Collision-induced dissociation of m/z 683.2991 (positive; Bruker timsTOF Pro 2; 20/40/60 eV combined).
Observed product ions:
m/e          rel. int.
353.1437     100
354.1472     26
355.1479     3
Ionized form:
[2M+Na]+
Best-fit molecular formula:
C19H20F2N2O
Write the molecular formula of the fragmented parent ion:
C38H40F4N4NaO2+
Formula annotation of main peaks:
353.1437 C19H20F2N2NaO+
